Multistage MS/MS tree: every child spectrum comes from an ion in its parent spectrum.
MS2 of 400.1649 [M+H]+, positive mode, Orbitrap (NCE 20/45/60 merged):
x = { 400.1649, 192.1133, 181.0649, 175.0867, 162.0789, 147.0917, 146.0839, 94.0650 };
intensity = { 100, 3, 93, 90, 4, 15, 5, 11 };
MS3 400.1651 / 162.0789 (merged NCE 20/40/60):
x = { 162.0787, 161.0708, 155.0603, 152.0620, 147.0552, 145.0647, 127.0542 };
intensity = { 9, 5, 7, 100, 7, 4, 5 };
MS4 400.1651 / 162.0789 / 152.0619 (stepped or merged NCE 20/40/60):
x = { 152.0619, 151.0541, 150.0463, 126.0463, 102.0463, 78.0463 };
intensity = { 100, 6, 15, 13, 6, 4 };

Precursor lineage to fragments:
C24H22N3O3+, minus C15H12NO2 gives C9H10N2O+
Deduce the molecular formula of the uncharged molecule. C24H21N3O3. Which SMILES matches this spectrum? c1(-c2ccco2)cn(C)c(CCNC(=O)C2c3ccccc3Oc3ccccc32)n1.
